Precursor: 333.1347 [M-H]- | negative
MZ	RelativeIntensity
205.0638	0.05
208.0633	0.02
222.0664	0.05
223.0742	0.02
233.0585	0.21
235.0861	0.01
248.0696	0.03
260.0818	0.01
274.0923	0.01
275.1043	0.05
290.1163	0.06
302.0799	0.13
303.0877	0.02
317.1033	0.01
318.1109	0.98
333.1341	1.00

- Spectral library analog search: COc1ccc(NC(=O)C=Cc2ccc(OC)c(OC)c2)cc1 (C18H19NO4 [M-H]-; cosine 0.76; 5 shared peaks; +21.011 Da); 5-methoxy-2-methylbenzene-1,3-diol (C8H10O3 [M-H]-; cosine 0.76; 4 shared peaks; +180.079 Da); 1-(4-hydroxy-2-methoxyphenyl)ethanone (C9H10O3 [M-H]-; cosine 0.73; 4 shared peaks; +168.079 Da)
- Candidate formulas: C19H18N4O2 (-3.0 ppm), C10H20FN8O2P (-3.3 ppm), C10H25F2N4O2PS (+4.7 ppm), C13H22F4O5 (+4.9 ppm); 28 CHNOPSFCl formulas within 5 ppm
- Molecular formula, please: C19H18N4O2
- Assign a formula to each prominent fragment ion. 318.1109 C18H14N4O2-; 302.0799 C17H10N4O2-; 275.1043 C17H13N3O-; 205.0638 C13H7N3-
- What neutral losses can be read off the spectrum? CH3 (a methyl radical) to 318.1109
- Into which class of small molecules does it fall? Organoheterocyclic compounds > Benzimidazoles > Phenylbenzimidazoles
- What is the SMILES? N1N=C(c2ccc3nc(-c4ccc(OC)cc4)[nH]c3c2)C(C)CC1=O
- Name: pimobendan
- Instrument: Orbitrap ID-X
- Collision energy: stepped or merged NCE 20/45/60
